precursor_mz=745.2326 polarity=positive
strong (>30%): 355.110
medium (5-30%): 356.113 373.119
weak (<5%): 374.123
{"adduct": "[2M+H]+", "formula": "C19H17FN2O5", "fragments": "373.119 C19H18FN2O5+", "instrument": "Bruker timsTOF Pro 2", "collision_energy": "40 eV", "ccs": "248.4"}
